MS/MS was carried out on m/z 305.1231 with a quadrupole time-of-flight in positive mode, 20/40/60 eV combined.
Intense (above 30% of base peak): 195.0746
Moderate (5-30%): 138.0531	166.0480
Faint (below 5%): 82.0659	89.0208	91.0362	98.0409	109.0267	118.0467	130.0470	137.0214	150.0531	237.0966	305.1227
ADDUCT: [M+H]+
FORMULA: C12H15F3N4O2
SMILES: NC(=O)C1CN(Cc2noc(C3CC3)n2)CC1C(F)(F)F
